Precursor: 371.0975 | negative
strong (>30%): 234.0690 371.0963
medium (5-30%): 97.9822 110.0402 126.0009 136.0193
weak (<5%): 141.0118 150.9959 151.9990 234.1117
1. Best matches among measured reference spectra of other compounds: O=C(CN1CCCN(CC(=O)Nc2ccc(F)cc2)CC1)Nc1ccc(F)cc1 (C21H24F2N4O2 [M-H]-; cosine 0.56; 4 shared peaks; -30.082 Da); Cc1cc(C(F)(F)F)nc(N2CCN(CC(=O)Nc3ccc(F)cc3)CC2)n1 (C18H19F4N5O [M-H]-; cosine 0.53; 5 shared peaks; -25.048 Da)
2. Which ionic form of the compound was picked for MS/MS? [M-H]-
3. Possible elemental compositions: C11H14F2N10OS (+1.9 ppm), C18H17FN4O2S (-2.3 ppm), C18H14F6N2 (-3.6 ppm); 71 CHNOPSFCl formulas within 5 ppm
4. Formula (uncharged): C18H17FN4O2S
5. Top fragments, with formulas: 150.9959 C6H3N2OS-
6. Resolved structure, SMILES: O=C(Nc1ccc(F)cc1)N1CCC(c2nnc(-c3ccco3)s2)CC1
7. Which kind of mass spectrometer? Orbitrap ID-X
8. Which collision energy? NCE 20%
